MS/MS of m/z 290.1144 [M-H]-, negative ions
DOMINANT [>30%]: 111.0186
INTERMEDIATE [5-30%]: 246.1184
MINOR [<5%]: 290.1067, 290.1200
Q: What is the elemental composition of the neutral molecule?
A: C14H17N3O4
Q: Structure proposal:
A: CC(C)c1ccoc1C(=O)NCCn1cnc(C(=O)O)c1
Q: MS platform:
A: Bruker timsTOF Pro 2
Q: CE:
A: 20 eV
Q: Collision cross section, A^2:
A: 193.0
